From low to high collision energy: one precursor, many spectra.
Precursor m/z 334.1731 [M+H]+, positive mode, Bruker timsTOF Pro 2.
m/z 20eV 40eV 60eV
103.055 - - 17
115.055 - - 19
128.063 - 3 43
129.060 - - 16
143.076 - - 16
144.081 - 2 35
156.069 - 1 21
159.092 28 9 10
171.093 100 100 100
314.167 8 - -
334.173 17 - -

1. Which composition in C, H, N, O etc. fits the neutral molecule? C18H21F2N3O
2. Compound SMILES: n1(-c2ccc(CNC(=O)CC3CCC(F)(F)C3)c(C)c2)cccn1
